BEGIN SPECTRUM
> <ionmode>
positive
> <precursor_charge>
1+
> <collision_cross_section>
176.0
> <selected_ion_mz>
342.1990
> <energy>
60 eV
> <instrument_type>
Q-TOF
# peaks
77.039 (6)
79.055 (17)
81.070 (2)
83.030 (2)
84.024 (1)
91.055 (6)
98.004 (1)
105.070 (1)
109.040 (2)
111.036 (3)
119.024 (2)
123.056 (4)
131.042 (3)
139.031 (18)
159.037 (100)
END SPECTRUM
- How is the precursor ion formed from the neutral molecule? [M+H]+
- Identify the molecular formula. C17H25F2N3O2
- Any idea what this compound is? 5-(difluoromethyl)-N-{3-ethoxyspiro[3.4]octan-1-yl}-N,1-dimethyl-1H-pyrazole-4-carboxamide
- Propose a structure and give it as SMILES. CCOC1CC(N(C)C(=O)c2cnn(C)c2C(F)F)C12CCCC2
